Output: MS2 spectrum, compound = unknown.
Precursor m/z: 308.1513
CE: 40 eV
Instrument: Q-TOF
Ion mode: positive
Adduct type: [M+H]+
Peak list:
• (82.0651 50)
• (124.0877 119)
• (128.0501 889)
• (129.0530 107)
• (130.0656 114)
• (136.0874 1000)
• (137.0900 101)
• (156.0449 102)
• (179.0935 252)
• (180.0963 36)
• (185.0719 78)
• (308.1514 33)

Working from [M+H]+: M = 308.1513 - 1.0073 = 307.1440 Da.
My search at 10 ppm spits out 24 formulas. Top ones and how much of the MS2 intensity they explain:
C14H18FN5O2 -1.4 ppm, 91%
C17H17N5O +2.3 ppm, 91%
C15H22N3O2P -3.1 ppm, 83%
C14H21N5OS -8.7 ppm, 91%
Rather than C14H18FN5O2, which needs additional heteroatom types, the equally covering C17H17N5O is selected (+2.3 ppm, RDBE 12).
Candidate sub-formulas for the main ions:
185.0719 C11H9N2O+, loss of C6H9N3
179.0935 C8H11N4O+, loss of C9H7N
156.0449 C10H6NO+, loss of C7H12N4
136.0874 C7H10N3+, loss of C10H8N2O
130.0656 C9H8N+, loss of C8H10N4O
128.0501 C9H6N+, loss of C8H12N4O
124.0877 C6H10N3+, loss of C11H8N2O
Observed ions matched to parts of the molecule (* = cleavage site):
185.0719 *CNC(=O)c1nccc2ccccc12
179.0935 *C(=O)NCc1nnc2n1CCCC2
156.0449 *C(=O)c1nccc2ccccc12
136.0874 *Cc1nnc2n1CCCC2
Identified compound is N-({5H,6H,7H,8H-[1,2,4]triazolo[4,3-a]pyridin-3-yl}methyl)isoquinoline-1-carboxamide; C17H17N5O; O=C(NCc1nnc2n1CCCC2)c1nccc2ccccc12
